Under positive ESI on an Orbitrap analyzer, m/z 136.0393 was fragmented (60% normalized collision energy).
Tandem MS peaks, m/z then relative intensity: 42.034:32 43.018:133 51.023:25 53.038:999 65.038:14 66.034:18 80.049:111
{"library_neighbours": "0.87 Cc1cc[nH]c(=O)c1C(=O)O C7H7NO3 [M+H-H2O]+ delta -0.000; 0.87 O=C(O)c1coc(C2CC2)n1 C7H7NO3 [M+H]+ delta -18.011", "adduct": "[M+H-H2O]+", "neutral_mass": "153.0426", "candidate_formulas": "C7H7NO3 (0.0 ppm), C5H9F2NS (+1.4 ppm)", "formula": "C7H7NO3", "fragments": "80.049 C5H6N+", "name": "2-Hydroxy-6-methylnicotinic acid", "smiles": "c1(C)ccc(C(=O)O)c(=O)[nH]1"}
